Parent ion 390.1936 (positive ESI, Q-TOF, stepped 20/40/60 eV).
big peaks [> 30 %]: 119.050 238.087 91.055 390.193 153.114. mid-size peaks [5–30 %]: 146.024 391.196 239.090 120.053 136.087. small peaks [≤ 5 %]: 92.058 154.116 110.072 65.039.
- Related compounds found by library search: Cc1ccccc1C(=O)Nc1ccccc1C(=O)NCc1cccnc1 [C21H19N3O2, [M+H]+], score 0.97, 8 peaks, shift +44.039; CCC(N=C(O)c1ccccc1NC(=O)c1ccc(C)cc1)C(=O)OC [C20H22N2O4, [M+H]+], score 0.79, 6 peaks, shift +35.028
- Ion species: [M+H]+
- Which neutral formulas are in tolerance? C11H26ClF2N9O2 (-0.7 ppm), C14H25ClFN9O (+2.2 ppm), C22H23N5O2 (+3.0 ppm); 79 CHNOPSFCl formulas within 10 ppm
- From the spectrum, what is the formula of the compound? C22H23N5O2
- Structural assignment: Cc1cccc(C(=O)Nc2ccccc2C(=O)NC2CCc3nc(C)nn3C2)c1
- What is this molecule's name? N-{2-methyl-5H,6H,7H,8H-[1,2,4]triazolo[1,5-a]pyridin-6-yl}-2-(3-methylbenzamido)benzamide
